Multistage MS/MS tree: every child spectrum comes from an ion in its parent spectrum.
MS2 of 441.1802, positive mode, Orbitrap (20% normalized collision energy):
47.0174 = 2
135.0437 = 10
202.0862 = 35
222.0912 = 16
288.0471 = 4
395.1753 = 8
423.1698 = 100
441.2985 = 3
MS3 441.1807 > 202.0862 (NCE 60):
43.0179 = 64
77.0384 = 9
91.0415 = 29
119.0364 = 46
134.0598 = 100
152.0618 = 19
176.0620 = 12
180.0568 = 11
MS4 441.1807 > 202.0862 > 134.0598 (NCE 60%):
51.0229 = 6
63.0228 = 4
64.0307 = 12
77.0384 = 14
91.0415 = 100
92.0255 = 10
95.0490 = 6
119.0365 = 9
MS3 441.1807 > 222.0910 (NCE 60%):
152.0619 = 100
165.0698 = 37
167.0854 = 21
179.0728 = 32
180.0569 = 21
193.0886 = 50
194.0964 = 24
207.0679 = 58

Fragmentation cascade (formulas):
C27H25N2O4+ -(C15H13NO2)-> C12H12NO2+ -(C4H4O)-> C8H8NO+
C27H25N2O4+ -(C12H13NO3)-> C15H12NO+
Name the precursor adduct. [M+H]+
Q: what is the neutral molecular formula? C27H24N2O4
Annotation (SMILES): c1cc(C2(O)C(=O)N(Cc3nc(-c4ccc(OC)cc4)oc3C)c3ccccc32)ccc1C
